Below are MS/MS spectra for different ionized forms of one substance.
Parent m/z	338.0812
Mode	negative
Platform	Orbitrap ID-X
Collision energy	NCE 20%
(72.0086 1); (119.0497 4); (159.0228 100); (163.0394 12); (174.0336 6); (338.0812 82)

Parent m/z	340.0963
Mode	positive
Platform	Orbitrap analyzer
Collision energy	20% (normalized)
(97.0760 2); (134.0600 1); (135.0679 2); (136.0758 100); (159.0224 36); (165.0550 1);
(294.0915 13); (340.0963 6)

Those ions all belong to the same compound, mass 339.0885 from 338.0812 as [M-H]-, 339.0890 from 340.0963 as [M+H]+.
{"formula": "C14H17N3O5S", "fragments": "from the [M+H]+ precursor, 294.0915 C13H16N3O3S+, 159.0224 C5H7N2O2S+, 136.0758 C8H10NO+", "smiles": "Oc1ccc(CC(NS(=O)(=O)c2cnn(C)c2C)C(=O)O)cc1"}
